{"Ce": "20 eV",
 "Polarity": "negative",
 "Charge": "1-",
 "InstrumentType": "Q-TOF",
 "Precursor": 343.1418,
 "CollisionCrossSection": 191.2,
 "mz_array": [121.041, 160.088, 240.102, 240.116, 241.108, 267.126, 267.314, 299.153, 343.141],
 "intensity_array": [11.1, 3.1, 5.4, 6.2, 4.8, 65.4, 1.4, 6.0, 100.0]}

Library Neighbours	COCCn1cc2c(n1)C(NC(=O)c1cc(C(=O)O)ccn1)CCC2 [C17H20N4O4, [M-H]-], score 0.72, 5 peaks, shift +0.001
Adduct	[M-H]-
Neutral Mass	344.1485
Candidate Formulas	C14H21FN4O5 (-1.5 ppm), C17H20N4O4 (+1.8 ppm), C19H27Cl2F (+4.9 ppm), C10H25FN6O2S2 (+7.6 ppm); 61 CHNOPSFCl formulas within 10 ppm
Formula	C17H20N4O4
Precursor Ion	C17H19N4O4-
Smiles	COCCn1cc2c(n1)C(NC(=O)c1cncc(C(=O)O)c1)CCC2
